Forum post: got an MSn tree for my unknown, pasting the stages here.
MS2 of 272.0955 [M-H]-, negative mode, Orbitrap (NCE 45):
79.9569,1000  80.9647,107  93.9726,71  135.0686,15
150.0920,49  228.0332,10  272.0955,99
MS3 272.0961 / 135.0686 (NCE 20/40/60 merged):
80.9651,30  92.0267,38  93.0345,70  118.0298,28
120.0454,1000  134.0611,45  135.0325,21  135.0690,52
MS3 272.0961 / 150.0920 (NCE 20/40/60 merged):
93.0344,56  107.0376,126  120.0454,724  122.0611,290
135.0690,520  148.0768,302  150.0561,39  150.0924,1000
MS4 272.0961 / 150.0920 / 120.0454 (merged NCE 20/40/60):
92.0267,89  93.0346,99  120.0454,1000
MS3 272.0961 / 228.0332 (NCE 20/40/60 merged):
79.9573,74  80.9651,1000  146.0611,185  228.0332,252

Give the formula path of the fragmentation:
C12H18NO4S-, minus C4H9O3S gives C8H9NO-
C12H18NO4S-, minus C3H6O3S gives C9H12NO-, minus C2H6 gives C7H6NO-
C12H18NO4S-, minus C3H8 gives C9H10NO4S-
From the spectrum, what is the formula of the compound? C12H19NO4S. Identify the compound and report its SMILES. CCN(CCCS(=O)(=O)O)c1cccc(OC)c1.
